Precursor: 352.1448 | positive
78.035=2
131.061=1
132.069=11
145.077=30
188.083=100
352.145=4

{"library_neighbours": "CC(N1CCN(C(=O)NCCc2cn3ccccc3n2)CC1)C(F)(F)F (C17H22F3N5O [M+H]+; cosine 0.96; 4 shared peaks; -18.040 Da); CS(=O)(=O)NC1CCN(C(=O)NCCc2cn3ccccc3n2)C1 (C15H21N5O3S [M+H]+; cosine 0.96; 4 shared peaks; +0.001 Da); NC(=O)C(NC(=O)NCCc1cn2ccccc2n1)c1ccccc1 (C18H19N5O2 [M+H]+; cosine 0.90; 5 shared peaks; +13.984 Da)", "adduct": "[M+H]+", "neutral_mass": "351.1365", "candidate_formulas": "C12H22FN5O4S (-0.4 ppm), C15H21N5O3S (+2.9 ppm), C10H19F2N9OS (-7.4 ppm); 65 CHNOPSFCl formulas within 10 ppm", "formula": "C15H21N5O3S", "smiles": "CS(=O)(=O)N1CCN(C(=O)NCCc2cn3ccccc3n2)CC1", "instrument": "Bruker timsTOF Pro 2", "collision_energy": "20/40/60 eV combined", "ccs": "171.8"}
